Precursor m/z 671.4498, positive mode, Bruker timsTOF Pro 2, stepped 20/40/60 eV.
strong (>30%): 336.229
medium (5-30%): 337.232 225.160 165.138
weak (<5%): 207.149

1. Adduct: [2M+H]+
2. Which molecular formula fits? C18H29N3O3
3. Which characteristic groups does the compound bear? carboxylic acid, amide, piperidine, pyrazole
4. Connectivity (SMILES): Cc1nn(CC(C)C)c(C)c1CCC(=O)N1CCCCC1C(=O)O
